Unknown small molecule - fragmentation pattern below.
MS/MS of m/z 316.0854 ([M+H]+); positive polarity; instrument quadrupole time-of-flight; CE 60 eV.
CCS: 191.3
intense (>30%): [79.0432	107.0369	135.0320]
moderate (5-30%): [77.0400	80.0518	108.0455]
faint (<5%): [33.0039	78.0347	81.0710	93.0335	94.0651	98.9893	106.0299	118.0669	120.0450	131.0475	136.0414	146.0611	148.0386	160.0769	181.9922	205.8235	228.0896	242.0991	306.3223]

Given [M+H]+, one obtains M = 316.0854 - 1.0073 = 315.0781 Da.
Filtering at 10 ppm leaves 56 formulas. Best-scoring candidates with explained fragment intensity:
C11H11F2N5O4 +0.7 ppm, 98%
C12H15FN3O4P -0.9 ppm, 98%
C13H17NO6S +1.5 ppm, 98%
C14H13N5O2S -2.8 ppm, 98%
C13H17NO6S and C11H11F2N5O4 tie on the fragments. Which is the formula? C13H17NO6S (+1.5 ppm, RDBE 6).
Fragment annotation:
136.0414 C4H10NO2S+, loss of C9H8O4
135.0320 C7H5NO2+, loss of C6H13O4S
108.0455 C6H6NO+, loss of C7H12O5S
107.0369 C6H5NO+, loss of C7H13O5S
81.0710 C6H9+, loss of C7H9NO6S
79.0432 C5H5N+, loss of C8H13O6S
77.0400 C6H5+, loss of C7H13NO6S; phenyl
Taken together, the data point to 2-hydroxy-3-[(oxan-2-yl)methanesulfonamido]benzoic acid (C13H17NO6S; O=C(O)c1cccc(NS(=O)(=O)CC2CCCCO2)c1O).
